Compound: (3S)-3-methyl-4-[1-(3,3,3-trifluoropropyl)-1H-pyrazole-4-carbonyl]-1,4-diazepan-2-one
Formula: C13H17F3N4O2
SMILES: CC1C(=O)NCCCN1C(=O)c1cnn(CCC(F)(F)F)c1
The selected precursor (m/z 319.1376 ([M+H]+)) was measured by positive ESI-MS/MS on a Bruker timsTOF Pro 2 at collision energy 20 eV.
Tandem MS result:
191.0435 = 999
248.1014 = 420
291.1433 = 401
319.1378 = 220
CCS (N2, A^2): 168.3
